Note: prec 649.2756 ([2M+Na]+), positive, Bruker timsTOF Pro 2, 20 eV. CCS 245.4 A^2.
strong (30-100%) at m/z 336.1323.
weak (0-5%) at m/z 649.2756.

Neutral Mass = 313.1426
Formula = C17H19N3O3
Rdbe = 10
